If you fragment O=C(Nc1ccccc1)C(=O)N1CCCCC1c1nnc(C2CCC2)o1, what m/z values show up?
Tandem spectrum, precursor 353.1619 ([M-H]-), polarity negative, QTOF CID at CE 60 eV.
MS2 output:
**STRONG (>30%)** 95.025 [C4H3N2O-] 98.063
**MEDIUM (5-30%)** 92.051 [C6H6N-] 178.063 [C8H8N3O2-] 146.061 [C9H8NO-]
**WEAK (<5%)** 229.101 135.070 117.044 [C7H5N2-] 123.055 [C6H7N2O-] 206.131 [C11H16N3O-] 78.036 [C5H4N-] 150.068 [C7H8N3O-] 121.064 82.067 [C5H8N-] 80.051 [C5H6N-] 120.043 150.093 [C9H12NO-]
CCS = 189.4
